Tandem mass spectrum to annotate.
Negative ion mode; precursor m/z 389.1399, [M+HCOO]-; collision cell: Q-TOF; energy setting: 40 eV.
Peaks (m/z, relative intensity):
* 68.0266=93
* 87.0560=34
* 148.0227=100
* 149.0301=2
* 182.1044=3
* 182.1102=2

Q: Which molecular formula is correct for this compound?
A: C16H20N6OS
Q: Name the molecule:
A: N-[2-(1,3-benzothiazol-2-yl)ethyl]-2-{methyl[2-(4H-1,2,4-triazol-4-yl)ethyl]amino}acetamide
Q: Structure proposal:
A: CN(CCn1cnnc1)CC(=O)NCCc1nc2ccccc2s1
